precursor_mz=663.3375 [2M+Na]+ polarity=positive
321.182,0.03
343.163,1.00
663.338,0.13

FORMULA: C17H24N2O4
PRECURSOR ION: C34H48N4NaO8+
INSTRUMENT: Bruker timsTOF Pro 2
COLLISION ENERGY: 20 eV
CCS: 259.4
